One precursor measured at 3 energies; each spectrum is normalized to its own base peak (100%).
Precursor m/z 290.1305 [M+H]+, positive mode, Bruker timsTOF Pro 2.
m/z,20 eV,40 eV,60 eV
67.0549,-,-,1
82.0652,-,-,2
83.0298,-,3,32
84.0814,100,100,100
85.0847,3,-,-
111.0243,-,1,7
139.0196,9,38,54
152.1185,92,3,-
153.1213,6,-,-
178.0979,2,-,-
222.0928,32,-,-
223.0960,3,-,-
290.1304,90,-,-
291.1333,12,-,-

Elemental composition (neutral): C15H16FN3O2. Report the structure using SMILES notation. O=C(c1c(O)cccc1F)N1CCCC(n2cccn2)C1.
